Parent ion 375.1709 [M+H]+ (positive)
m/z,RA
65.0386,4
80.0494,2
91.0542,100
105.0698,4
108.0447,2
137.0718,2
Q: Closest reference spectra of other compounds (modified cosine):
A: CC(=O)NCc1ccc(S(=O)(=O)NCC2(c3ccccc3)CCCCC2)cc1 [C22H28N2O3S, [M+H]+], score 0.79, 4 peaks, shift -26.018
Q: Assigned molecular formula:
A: C23H22N2O3
Q: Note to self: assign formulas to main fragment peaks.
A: 105.0698 C8H9+; 91.0542 C7H7+; 65.0386 C5H5+
Q: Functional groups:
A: amide, benzene ring, pyridine
Q: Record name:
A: N-{[2-(benzyloxy)pyridin-4-yl]methyl}-3,4-dihydro-2H-1-benzopyran-3-carboxamide
Q: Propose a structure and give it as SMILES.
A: O=C(NCc1ccnc(OCc2ccccc2)c1)C1COc2ccccc2C1
Q: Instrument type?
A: Bruker timsTOF Pro 2
Q: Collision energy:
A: 60 eV
Q: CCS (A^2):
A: 187.8
